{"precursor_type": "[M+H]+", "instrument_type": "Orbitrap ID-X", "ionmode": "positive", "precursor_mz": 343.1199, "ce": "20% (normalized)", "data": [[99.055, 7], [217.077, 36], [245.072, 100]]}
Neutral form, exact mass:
342.1128
Based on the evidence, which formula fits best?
C17H15FN4O3
Which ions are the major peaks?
245.072 C13H10FN2O2+, 217.077 C12H10FN2O+, 99.055 C4H7N2O+
Total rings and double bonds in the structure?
12
Molecular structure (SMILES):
c1cc(=O)n(C(C)C(=O)Nc2cc(C)no2)nc1-c1ccc(F)cc1
